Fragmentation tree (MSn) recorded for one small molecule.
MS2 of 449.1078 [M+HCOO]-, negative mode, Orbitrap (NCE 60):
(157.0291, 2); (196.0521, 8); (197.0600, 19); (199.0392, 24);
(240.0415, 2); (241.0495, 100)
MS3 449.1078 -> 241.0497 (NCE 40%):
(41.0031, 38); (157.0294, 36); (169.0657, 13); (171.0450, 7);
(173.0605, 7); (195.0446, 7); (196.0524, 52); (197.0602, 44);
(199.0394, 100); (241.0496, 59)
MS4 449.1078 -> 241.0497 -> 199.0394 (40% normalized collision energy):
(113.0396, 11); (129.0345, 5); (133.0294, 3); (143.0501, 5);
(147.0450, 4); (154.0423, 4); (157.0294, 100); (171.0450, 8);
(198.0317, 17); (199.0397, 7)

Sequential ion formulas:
C21H21O11- -(C7H12O7)-> C14H9O4- -(C2H2O)-> C12H7O3-
Question: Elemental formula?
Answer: C20H20O9
Question: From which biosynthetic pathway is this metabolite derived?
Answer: Shikimates and Phenylpropanoids > Isoflavonoids > 2-arylbenzofurans
Question: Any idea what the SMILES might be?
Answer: OCC1OC(Oc2cc(O)cc(-c3cc4ccc(O)cc4o3)c2)C(O)C(O)C1O
Question: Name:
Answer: MMGP
Question: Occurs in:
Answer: Morus alba, Morus insignis
